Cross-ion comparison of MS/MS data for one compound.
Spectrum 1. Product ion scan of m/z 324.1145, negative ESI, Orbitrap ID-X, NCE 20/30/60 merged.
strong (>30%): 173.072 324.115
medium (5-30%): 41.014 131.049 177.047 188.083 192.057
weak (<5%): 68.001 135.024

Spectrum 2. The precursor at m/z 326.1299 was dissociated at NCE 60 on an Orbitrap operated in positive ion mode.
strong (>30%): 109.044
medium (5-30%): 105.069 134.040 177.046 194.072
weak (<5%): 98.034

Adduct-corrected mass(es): 325.1218 from 324.1145 as [M-H]-, 325.1226 from 326.1299 as [M+H]+.
FORMULA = C18H16FN3O2
FRAGMENTS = from the [M-H]- precursor, 192.057 C9H7FN3O-, 188.083 C10H10N3O-, 177.047 C9H6FN2O-, 68.001 C2N2O-, 41.014 CHN2-
SMILES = Cc1ccc(CC(=O)Nc2nnc(Cc3ccc(F)cc3)o2)cc1
